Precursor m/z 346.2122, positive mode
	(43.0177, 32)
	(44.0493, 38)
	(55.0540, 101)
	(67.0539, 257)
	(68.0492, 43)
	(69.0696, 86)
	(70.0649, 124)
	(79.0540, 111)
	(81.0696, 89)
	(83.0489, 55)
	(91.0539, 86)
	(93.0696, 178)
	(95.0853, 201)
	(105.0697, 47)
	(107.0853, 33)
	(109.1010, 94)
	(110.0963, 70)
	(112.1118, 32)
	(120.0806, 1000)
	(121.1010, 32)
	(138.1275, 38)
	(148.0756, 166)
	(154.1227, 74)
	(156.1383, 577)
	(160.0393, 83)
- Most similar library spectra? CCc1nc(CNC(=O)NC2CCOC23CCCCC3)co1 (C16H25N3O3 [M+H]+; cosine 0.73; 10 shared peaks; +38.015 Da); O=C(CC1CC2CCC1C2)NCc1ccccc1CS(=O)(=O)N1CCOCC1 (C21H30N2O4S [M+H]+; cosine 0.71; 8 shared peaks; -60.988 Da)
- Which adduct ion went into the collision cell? [M+H]+
- Formulas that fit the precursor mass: C17H29F2N3S (-0.3 ppm), C16H31ClF3NO (+0.9 ppm), C19H27N3O3 (-0.9 ppm); 15 CHNOPSFCl formulas within 5 ppm
- Give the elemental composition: C19H27N3O3
- List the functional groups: amide; urea; benzene ring; pyrrolidine
- In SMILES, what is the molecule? CNC(=O)c1ccc(CNC(=O)N2CCC(C3CCOCC3)C2)cc1
- Which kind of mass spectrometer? Orbitrap ID-X
- Energy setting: NCE 60%
